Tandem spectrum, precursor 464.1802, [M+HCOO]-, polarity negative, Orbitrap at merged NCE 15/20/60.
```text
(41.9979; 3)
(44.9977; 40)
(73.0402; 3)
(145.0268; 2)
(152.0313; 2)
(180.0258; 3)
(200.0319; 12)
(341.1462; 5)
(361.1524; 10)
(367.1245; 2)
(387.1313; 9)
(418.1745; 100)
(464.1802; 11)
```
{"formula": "C22H24F3N3O2", "rdbe": "11", "smiles": "CNC(=O)N1CCCC(c2cccc(C(=O)NCc3ccc(C(F)(F)F)cc3)c2)C1", "name": "N-METHYL-3-[3-({[4-(TRIFLUOROMETHYL)PHENYL]METHYL}CARBAMOYL)PHENYL]PIPERIDINE-1-CARBOXAMIDE"}
